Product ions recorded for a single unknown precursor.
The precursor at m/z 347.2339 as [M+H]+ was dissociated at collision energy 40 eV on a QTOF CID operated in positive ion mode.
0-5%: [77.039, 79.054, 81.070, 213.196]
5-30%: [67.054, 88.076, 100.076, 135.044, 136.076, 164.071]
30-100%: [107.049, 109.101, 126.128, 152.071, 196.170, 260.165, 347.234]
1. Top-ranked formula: C20H30N2O3
2. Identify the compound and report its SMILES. O1CCN(CC2(CNC(=O)Cc3cccc(O)c3)CCCCC2)CC1
